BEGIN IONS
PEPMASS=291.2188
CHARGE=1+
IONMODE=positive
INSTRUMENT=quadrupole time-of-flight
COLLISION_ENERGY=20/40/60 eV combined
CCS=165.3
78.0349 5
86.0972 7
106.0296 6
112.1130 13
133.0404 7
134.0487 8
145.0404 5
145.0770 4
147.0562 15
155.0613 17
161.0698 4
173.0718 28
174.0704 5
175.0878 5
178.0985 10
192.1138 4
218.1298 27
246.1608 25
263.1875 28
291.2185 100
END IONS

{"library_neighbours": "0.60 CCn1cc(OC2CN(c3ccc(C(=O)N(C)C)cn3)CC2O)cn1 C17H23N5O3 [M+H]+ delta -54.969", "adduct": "[M+H]+", "neutral_mass": "290.2107", "formula": "C16H26N4O", "neutral_losses": "C2H4 (ethylene) to 263.1875, C4H11N (diethylamine) to 218.1298", "smiles": "CCN(CC)C1CCN(c2ncccc2C(=O)N(C)C)C1"}
